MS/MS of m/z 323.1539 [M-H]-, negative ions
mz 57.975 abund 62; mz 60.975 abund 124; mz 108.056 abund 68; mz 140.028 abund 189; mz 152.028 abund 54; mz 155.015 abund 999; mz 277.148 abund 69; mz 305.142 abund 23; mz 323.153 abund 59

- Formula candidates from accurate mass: C10H25ClN8S (+0.1 ppm), C12H22F2N4O4 (+0.8 ppm), C14H28O6S (+1.6 ppm), C15H24N4O2S (-2.5 ppm), C15H30ClO3P (-2.9 ppm); 15 CHNOPSFCl formulas within 5 ppm
- Determine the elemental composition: C15H24N4O2S
- Elemental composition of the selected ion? C15H23N4O2S-
- Best-matching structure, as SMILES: CC1CCCC(NC(=O)C[S+]([O-])c2n[nH]c(C3CC3)n2)C1C
- Instrument: Orbitrap ID-X
- Energy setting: NCE 30%
